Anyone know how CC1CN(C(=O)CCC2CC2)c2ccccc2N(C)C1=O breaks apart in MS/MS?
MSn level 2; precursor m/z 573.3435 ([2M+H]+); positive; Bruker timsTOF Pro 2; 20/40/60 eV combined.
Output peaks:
97.065|36[C6H9O+]  133.077|37[C8H9N2+]  135.092|216[C8H11N2+]  160.101|31[C10H12N2+]  161.072|27[C9H9N2O+]  191.118|584[C11H15N2O+]  192.118|40  192.126|48[C11H16N2O+]  287.175|999
